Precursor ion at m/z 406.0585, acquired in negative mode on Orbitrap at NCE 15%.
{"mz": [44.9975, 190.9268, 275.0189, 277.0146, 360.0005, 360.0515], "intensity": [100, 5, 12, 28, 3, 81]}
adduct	[M+HCOO]-
neutral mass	361.0605
candidate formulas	C8H14F3N7O2S2 (+0.1 ppm), C15H12ClF4N3O (-0.6 ppm), C11H13F5N3O3P (-3.2 ppm), C9H15F3N5O3PS (+4.9 ppm); 62 CHNOPSFCl formulas within 5 ppm
formula	C15H12ClF4N3O
fragments	360.0515 C15H11ClF4N3O-
smiles	C(F)(F)(F)c1cn(C)c(-c2cc(C(=O)NC3CC3)c(Cl)cc2F)n1
name	2-chloro-N-cyclopropyl-4-fluoro-5-[1-methyl-4-(trifluoromethyl)-1H-imidazol-2-yl]benzamide
